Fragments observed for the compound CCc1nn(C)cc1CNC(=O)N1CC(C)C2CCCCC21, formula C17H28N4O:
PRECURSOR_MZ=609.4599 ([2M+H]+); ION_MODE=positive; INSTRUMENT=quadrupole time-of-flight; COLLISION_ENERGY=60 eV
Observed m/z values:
305.2321=16%
166.1242=38%
166.1001=29%
138.1276=7%
123.0918=31%
111.0924=100%
109.0646=10%
